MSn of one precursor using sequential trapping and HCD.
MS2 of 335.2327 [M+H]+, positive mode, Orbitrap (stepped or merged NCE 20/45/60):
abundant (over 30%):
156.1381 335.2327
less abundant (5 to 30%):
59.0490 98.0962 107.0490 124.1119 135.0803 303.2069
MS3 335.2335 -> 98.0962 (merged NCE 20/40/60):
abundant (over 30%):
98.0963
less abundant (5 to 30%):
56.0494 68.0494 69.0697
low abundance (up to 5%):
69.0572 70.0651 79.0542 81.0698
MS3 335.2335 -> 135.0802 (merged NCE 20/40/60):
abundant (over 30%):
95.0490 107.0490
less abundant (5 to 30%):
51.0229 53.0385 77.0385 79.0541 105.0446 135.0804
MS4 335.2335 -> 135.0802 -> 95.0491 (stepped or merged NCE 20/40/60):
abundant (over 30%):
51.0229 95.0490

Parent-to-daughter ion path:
C19H31N2O3+ -(C13H19NO3)-> C6H12N+
C19H31N2O3+ -(C10H20N2O2)-> C9H11O+ -(C3H4)-> C6H7O+
Question: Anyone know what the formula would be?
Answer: C19H30N2O3
Question: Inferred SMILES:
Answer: CCOc1ccc(CC(=O)NCC2CCN(CCOC)CC2)cc1
